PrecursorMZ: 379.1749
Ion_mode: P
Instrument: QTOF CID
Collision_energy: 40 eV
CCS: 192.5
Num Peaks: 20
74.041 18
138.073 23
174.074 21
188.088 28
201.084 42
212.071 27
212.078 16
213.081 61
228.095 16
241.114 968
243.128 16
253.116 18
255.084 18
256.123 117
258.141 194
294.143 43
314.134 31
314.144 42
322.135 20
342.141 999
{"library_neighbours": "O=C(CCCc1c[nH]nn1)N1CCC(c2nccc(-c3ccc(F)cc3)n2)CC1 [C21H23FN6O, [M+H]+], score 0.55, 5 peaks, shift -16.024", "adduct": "[M+H]+", "neutral_mass": "378.1667", "formula": "C19H21F3N4O", "fragments": "342.141 C19H18F2N3O+, 314.144 C18H18F2N3+, 256.123 C15H15FN3+, 241.114 C15H14FN2+, 213.081 C13H10FN2+", "smiles": "NCC(F)(F)CC(=O)N1CCC(c2nccc(-c3ccc(F)cc3)n2)CC1"}
